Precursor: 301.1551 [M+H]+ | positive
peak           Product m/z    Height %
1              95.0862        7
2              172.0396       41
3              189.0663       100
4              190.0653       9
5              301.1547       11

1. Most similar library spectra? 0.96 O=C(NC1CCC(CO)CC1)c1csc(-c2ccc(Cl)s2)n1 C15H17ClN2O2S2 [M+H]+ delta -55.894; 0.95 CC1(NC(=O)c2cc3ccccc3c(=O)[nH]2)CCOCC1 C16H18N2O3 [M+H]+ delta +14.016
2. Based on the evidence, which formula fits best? C17H20N2O3
3. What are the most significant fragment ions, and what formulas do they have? 189.0663 C10H9N2O2+; 172.0396 C10H6NO2+; 95.0862 C7H11+
4. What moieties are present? amide; alcohol; benzene ring
5. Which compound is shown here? 2-phenyl-N-[(1r,4r)-4-(hydroxymethyl)cyclohexyl]-1,3-oxazole-4-carboxamide
6. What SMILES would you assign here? O=C(NC1CCC(CO)CC1)c1coc(-c2ccccc2)n1
7. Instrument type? Bruker timsTOF Pro 2
8. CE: 20 eV
9. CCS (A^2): 272.9
